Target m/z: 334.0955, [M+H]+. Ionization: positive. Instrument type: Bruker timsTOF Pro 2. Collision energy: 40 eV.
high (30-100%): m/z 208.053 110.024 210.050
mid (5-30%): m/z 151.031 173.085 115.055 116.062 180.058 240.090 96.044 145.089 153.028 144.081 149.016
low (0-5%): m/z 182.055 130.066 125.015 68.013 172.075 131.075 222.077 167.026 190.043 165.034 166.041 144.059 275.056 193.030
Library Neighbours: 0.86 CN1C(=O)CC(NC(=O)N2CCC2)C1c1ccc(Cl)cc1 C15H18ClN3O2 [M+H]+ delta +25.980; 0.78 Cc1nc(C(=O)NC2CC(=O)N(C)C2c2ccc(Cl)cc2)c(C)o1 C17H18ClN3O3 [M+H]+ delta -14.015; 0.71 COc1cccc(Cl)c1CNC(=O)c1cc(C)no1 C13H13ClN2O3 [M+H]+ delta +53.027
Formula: C16H16ClN3O3
Rdbe: 10
Smiles: c1(C2C(NC(=O)c3ncoc3C)CC(=O)N2C)ccc(Cl)cc1
